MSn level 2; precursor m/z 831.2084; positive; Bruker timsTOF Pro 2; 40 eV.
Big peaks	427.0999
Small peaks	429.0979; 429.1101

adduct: [2M+Na]+
neutral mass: 404.1096
formula: C19H15F3N4O3
